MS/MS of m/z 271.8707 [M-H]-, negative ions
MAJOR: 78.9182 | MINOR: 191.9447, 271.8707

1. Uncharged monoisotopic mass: 272.8789
2. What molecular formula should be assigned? C8H5Br2N
3. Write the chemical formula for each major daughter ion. 78.9182 Br-
4. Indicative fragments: 78.9182 = bromide
5. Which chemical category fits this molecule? Organoheterocyclic compounds / Indoles and derivatives
6. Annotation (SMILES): Brc1cc(Br)c2cc[nH]c2c1
7. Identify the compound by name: 4,6-dibromo-1H-indole
8. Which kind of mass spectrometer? Orbitrap ID-X
9. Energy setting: 60% (normalized)
